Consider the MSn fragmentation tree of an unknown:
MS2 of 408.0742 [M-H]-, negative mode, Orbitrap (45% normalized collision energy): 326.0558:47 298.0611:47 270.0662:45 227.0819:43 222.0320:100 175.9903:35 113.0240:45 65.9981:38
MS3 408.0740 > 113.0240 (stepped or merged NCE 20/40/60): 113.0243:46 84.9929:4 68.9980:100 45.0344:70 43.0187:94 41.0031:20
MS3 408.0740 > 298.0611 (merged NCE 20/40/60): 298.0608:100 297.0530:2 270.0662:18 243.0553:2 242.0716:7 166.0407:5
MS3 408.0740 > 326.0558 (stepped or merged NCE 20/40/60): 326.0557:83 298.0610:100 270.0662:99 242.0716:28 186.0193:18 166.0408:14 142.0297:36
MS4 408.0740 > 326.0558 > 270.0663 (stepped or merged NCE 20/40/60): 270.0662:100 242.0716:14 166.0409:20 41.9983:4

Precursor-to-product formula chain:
C21H15ClN3O4- -(C2H7ClO)-> C19H8N3O3- -(C2O2)-> C17H8N3O-
Best-fit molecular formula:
C21H16ClN3O4
SMILES:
CCOC(=O)c1c(Nc2ccccc2Cl)oc(C=C2C=Nc3ncccc32)c1O
Assigned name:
Cdc7-IN-1
